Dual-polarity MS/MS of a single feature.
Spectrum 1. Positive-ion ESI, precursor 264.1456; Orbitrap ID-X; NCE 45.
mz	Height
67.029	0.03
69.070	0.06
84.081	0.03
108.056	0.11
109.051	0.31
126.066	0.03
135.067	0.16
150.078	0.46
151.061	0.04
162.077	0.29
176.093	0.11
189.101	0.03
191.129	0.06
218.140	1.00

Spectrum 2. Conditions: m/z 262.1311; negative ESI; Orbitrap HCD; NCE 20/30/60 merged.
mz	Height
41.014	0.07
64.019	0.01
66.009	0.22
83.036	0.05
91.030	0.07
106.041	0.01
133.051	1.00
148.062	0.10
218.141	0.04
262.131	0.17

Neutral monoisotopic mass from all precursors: 263.1383 from 264.1456 as [M+H]+; 263.1384 from 262.1311 as [M-H]-.
Formula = C12H17N5O2
Fragments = from the [M-H]- precursor, 218.141 C11H16N5-, 148.062 C6H6N5-, 133.051 C6H5N4-
Smiles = CCCCC(Nc1cc(C)nc2ncnn12)C(=O)O
